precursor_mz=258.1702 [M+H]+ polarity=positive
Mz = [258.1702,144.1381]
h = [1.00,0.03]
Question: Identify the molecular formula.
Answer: C13H23NO4
Question: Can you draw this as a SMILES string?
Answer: CCC1(CO)CCN(C(=O)C2COCCO2)CC1
Question: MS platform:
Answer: Orbitrap ID-X
Question: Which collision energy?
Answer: 15% (normalized)
